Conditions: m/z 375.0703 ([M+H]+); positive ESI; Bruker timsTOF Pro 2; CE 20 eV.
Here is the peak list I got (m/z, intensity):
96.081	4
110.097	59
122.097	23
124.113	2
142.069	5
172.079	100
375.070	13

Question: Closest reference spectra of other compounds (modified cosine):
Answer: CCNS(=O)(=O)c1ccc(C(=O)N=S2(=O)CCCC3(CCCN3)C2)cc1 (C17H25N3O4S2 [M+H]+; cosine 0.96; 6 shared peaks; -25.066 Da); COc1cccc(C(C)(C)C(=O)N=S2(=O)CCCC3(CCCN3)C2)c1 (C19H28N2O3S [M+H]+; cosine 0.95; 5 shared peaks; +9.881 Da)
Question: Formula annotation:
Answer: C16H20Cl2N2O2S
Question: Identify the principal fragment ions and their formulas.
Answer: 172.079 C8H14NOS+; 142.069 C7H12NS+; 122.097 C8H12N+; 110.097 C7H12N+; 96.081 C6H10N+
Question: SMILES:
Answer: c1(Cl)cccc(Cl)c1CC(=O)N=S1(=O)CCCC2(CCCN2)C1
